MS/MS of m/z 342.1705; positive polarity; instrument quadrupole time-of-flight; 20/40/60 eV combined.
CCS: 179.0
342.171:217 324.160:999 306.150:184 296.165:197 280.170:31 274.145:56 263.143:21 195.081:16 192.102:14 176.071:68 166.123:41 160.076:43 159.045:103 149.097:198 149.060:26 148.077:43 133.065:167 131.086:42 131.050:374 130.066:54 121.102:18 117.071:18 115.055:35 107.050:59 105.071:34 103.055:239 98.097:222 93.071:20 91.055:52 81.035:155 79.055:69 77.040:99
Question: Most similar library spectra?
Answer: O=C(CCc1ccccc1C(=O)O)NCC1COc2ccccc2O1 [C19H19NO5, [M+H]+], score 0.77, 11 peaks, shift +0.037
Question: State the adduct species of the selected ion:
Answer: [M+H]+
Question: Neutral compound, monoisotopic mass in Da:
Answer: 341.1627
Question: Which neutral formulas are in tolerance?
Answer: C20H23NO4 (+1.5 ppm), C17H24FNO5 (-1.8 ppm), C15H23F4NO3 (+5.3 ppm); 41 CHNOPSFCl formulas within 10 ppm
Question: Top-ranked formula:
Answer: C20H23NO4
Question: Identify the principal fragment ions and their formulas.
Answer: 324.160 C20H22NO3+, 149.097 C10H13O+, 131.050 C9H7O+, 103.055 C8H7+, 98.097 C6H12N+
Question: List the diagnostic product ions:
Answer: 77.040 = phenyl
Question: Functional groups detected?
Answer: carboxylic acid, amide, benzene ring, furan
Question: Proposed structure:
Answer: c1cccc(CCC(=O)N2CCCCCC2c2ccco2)c1C(=O)O
